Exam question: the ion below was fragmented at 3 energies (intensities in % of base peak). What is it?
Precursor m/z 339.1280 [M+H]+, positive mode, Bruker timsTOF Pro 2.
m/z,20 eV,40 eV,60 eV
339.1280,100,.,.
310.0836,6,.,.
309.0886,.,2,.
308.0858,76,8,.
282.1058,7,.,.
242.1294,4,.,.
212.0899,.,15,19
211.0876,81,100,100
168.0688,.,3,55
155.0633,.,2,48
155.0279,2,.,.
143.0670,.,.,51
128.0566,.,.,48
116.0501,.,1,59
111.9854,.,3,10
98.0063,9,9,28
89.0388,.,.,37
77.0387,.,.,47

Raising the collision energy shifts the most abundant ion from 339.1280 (C18H19N4OS+) to 211.0876 (C13H11N2O+).
Proposed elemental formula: C18H18N4OS
Putative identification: 3-cyclopropyl-N-methyl-1-phenyl-N-[(1,3-thiazol-4-yl)methyl]-1H-pyrazole-5-carboxamide
Can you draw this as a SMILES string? CN(Cc1cscn1)C(=O)c1cc(C2CC2)nn1-c1ccccc1
